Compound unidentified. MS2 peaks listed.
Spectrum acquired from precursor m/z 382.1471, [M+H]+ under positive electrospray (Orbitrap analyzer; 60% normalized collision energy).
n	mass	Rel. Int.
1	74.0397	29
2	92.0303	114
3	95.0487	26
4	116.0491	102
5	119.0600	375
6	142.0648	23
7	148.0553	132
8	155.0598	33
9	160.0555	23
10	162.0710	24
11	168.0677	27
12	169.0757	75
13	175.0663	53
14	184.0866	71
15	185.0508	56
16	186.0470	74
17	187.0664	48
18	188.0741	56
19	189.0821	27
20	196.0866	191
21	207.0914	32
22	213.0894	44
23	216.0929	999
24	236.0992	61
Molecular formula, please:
C20H17F2N5O
SMILES:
Cn1ncc(NC(=O)C(c2ccccc2)n2cnc3ccccc32)c1C(F)F
